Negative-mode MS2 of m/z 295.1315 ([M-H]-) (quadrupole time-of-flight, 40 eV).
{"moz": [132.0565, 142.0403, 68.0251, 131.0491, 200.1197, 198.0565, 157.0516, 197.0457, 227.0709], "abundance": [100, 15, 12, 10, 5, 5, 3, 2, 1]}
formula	C15H16N6O
smiles	[nH]1cc(C(=O)Nc2nc3ccccc3n2C2CCCC2)nn1
